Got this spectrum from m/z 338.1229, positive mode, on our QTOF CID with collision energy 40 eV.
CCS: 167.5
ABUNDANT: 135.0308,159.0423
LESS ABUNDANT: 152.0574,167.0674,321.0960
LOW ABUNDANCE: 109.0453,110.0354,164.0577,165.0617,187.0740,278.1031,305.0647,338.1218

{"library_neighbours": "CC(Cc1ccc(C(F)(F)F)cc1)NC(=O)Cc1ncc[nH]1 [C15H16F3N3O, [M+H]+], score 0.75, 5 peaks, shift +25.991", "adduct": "[M+H]+", "candidate_formulas": "C15H14F3N5O (+1.7 ppm), C8H21ClFN5O6 (-2.4 ppm), C10H20F4N3O3P (-6.6 ppm), C15H20ClN5S (+8.4 ppm); 58 CHNOPSFCl formulas within 10 ppm", "formula": "C15H14F3N5O", "smiles": "CC(CNc1nc(=O)c2cn[nH]c2[nH]1)c1ccc(C(F)(F)F)cc1"}
